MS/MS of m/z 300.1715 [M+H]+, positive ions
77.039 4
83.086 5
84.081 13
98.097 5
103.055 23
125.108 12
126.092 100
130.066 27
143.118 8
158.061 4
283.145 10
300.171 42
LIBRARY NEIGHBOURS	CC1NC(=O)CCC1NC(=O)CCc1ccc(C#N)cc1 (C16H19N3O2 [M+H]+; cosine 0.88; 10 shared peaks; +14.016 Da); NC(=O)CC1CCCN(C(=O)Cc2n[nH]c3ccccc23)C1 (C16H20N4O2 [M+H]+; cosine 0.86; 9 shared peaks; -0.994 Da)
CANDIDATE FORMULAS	C9H23ClFN7O (+1.9 ppm), C17H21N3O2 (+2.8 ppm), C14H25ClF3N (+4.9 ppm), C12H22ClN7 (+5.7 ppm); 21 CHNOPSFCl formulas within 10 ppm
FORMULA	C17H21N3O2
NAME	2-[2-(cyanomethyl)phenyl]-N-(2,2-dimethyl-6-oxopiperidin-3-yl)acetamide
SMILES	CC1(C)NC(=O)CCC1NC(=O)Cc1ccccc1CC#N
INSTRUMENT	Bruker timsTOF Pro 2
COLLISION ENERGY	20/40/60 eV combined
CCS	162.1
